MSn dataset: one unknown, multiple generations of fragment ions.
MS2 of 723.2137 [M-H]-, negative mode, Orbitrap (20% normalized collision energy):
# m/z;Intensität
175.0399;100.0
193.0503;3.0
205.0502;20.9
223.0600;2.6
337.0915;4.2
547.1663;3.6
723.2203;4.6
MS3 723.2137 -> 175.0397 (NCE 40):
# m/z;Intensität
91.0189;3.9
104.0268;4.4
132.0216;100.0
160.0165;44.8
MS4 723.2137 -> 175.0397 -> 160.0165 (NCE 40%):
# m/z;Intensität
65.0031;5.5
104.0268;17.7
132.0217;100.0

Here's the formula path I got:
C33H39O18- -(C23H32O15)-> C10H7O3- -(CH3)-> C9H4O3-
Formula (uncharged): C33H40O18
State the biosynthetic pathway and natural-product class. Shikimates and Phenylpropanoids > Phenylpropanoids (C6-C3) > Cinnamic acids and derivatives
Connectivity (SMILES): COc1cc(C=CC(=O)OC2C(OC(=O)C=Cc3cc(OC)c(O)c(OC)c3)OC(COC3OC(CO)C(O)C(O)C3O)C(O)C2O)ccc1O
Putative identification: 1-Sinapoyl-2-feruloylgentiobiose
